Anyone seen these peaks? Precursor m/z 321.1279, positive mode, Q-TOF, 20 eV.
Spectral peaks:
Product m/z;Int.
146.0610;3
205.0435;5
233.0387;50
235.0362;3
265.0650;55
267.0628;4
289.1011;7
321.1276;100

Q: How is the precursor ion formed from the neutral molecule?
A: [M+H]+
Q: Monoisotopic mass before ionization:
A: 320.1195
Q: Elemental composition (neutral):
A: C16H20N2O3S
Q: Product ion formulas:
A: 289.1011 C15H17N2O2S+; 265.0650 C12H13N2O3S+; 233.0387 C11H9N2O2S+
Q: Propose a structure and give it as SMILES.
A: O=C(OC)C(C)Sc1nc2ccccc2c(=O)n1CC(C)C
Q: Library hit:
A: methyl 2-{[3-(2-methylpropyl)-4-oxo-3,4-dihydroquinazolin-2-yl]sulfanyl}propanoate
